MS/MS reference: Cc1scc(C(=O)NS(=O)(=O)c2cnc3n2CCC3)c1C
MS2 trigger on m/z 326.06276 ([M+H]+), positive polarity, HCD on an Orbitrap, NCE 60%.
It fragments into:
Low abundance [<5%]: 67.05396. Less abundant [5-30%]: 58.99479. Abundant [>30%]: 111.02600 [C6H7S+], 139.02097 [C7H7OS+].
